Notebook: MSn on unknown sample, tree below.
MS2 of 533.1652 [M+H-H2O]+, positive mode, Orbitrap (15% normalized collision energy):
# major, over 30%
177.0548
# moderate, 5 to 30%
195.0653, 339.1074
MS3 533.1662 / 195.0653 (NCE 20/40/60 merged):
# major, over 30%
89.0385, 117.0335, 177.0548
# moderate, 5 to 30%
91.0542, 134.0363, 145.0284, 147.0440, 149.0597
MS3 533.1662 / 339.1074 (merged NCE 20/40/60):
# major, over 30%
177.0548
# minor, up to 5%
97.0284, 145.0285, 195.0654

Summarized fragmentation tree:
C26H29O12+, minus C16H18O8 gives C10H11O4+
C26H29O12+, minus C10H10O4 gives C16H19O8+
{"formula": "C26H30O13", "smiles": "C=CC1C(OC2OC(CO)C(O)C(OC(=O)C=Cc3ccc(O)c(OC)c3)C2O)OC=C2C(=O)OCCC21O"}
